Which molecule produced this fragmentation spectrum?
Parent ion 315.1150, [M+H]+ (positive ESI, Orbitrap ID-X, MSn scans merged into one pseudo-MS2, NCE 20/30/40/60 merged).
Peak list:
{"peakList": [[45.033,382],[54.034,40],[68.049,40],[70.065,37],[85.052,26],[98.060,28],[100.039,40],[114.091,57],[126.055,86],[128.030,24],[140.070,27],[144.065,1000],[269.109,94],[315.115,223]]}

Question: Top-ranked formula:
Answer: C14H16F2N2O4
Question: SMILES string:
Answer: O=C(CC(C(=O)O)N1CCOCC1)Nc1ccc(F)cc1F
